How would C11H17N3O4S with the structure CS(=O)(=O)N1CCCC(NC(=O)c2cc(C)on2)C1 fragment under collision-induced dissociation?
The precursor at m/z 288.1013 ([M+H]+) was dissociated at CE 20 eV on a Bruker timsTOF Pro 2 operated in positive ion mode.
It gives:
84.081,8 C5H10N+
108.012,9 C2H6NO2S+
156.048,12
162.059,100 C6H12NO2S+
164.055,6
288.102,55 C11H18N3O4S+
CCS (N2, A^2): 159.3
